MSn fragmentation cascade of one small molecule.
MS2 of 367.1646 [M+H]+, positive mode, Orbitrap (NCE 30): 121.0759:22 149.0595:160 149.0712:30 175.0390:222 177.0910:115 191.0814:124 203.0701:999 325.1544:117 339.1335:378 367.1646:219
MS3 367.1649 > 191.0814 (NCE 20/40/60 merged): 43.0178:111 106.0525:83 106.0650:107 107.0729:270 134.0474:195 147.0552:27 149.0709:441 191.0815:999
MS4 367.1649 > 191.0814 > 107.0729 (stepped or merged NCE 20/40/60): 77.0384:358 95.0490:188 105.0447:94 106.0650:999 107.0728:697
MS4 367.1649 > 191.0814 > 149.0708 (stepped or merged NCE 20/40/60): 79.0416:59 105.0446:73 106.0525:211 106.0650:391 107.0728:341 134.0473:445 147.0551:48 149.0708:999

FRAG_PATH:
C21H23N2O4+ -(C11H12O2)-> C10H11N2O2+ -(C3H2NO2)-> C7H9N+
C21H23N2O4+ -(C11H12O2)-> C10H11N2O2+ -(C2H2O)-> C8H9N2O+
{"formula": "C21H22N2O4", "smiles": "CCOc1ccc2oc(C)c(C(=O)Nc3ccc(N(C)C(C)=O)cc3)c2c1", "name": "5-ETHOXY-2-METHYL-N-[4-(N-METHYLACETAMIDO)PHENYL]-1-BENZOFURAN-3-CARBOXAMIDE"}
